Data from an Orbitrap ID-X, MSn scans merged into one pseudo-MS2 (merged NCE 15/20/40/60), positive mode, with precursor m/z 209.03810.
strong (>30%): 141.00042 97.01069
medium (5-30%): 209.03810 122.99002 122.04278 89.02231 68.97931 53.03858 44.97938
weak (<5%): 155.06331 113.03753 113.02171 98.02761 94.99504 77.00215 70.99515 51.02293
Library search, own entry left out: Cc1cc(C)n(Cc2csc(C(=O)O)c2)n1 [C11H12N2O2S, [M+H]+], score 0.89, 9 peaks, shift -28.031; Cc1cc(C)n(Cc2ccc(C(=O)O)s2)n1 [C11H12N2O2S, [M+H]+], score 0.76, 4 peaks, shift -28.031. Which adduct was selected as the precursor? [M+H]+. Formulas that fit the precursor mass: C7H2F2N6 (-0.4 ppm), C9H8N2O2S (+0.8 ppm), C9H5F5 (-1.5 ppm), C8H10ClFO3 (+2.8 ppm); 6 CHNOPSFCl formulas within 5 ppm. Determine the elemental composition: C9H8N2O2S. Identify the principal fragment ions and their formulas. 141.00042 C6H5O2S+, 122.99002 C6H3OS+, 97.01069 C5H5S+, 94.99504 C5H3S+. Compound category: Thiophene carboxylic acids and derivatives. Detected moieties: carboxylic acid; thiophene; pyrazole. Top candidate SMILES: C(c1csc(C(=O)O)c1)n1cccn1.
